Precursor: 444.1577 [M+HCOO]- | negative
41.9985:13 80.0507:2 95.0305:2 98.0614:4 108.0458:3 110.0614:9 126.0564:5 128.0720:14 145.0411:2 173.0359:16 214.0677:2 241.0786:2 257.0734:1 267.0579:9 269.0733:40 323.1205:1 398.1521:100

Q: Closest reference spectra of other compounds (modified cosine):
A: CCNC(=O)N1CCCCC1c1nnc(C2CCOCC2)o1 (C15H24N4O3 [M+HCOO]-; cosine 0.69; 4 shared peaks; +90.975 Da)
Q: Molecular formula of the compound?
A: C21H22FN3O4
Q: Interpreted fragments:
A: 398.1521 C21H21FN3O4-, 269.0733 C15H10FN2O2-, 173.0359 C9H5N2O2-, 128.0720 C6H10NO2-, 41.9985 CNO-
Q: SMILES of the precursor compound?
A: c1cc(C(=O)Nc2cccc(C(=O)NCC3(C(N)=O)CCOCC3)c2)ccc1F
Q: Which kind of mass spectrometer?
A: Orbitrap ID-X
Q: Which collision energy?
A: NCE 15/20/60 merged
